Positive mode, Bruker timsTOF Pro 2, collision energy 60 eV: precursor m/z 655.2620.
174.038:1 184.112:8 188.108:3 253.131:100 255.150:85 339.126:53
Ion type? [2M+Na]+
Molecular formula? C16H20N4OS
Proper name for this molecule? 5,7-dimethyl-N-[1-(1,2,3-thiadiazol-4-yl)ethyl]-1,2,3,4-tetrahydroisoquinoline-2-carboxamide
Assigned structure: Cc1cc(C)c2c(c1)CN(C(=O)NC(C)c1csnn1)CC2
